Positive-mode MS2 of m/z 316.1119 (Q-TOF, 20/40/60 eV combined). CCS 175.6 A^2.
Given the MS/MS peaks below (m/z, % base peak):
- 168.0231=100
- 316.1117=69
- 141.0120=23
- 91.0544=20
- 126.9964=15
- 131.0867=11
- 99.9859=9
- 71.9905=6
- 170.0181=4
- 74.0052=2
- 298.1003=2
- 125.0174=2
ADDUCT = [M+H]+
FORMULA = C16H17N3O2S
SMILES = Cc1nsc2ncn(CC(O)CCc3ccccc3)c(=O)c12
